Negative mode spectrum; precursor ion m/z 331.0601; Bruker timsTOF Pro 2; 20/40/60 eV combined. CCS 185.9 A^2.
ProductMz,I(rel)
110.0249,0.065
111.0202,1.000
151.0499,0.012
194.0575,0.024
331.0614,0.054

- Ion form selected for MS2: [M-H]-
- Monoisotopic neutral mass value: 332.0676
- Possible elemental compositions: C15H13ClN4O3 (-0.7 ppm), C16H8F4N4 (-3.4 ppm), C11H21ClO7S (-6.9 ppm), C13H20ClF3S2 (+8.0 ppm), C15H12N2O7 (+8.8 ppm); 96 CHNOPSFCl formulas within 10 ppm
- Provide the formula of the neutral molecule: C15H13ClN4O3
- Write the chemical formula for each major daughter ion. 111.0202 C4H3N2O2-; 110.0249 C5H4NO2-
- Functional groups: amide; benzene ring; aryl chloride
- Deduced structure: n1oc(C(C)NC(=O)c2cc(C)no2)nc1-c1ccc(Cl)cc1
